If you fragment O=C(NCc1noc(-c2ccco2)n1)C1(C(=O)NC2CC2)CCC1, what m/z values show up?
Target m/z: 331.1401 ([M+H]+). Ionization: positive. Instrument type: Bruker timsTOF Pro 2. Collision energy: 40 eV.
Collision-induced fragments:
{"msms": [[110.061,100,"C6H8NO+"],[138.055,70,"C7H8NO2+"],[95.013,62],[82.066,23,"C5H8N+"],[149.035,19,"C7H5N2O2+"],[110.024,15],[119.037,9],[80.050,9,"C5H6N+"]]}
CCS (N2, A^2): 178.0
